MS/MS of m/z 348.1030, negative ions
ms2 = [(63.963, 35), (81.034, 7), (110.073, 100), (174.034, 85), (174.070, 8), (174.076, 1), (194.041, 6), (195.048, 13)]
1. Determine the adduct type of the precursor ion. [M-H]-
2. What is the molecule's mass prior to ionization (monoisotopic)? 349.1096
3. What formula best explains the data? C16H19N3O4S
4. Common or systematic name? 4-[(1-ethyl-1H-pyrazol-4-yl)sulfamoyl]-5,6,7,8-tetrahydronaphthalene-2-carboxylic acid
5. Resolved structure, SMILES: O=S(=O)(Nc1cnn(CC)c1)c1cc(C(=O)O)cc2c1CCCC2
6. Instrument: Bruker timsTOF Pro 2
7. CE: 40 eV
8. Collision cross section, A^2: 180.4
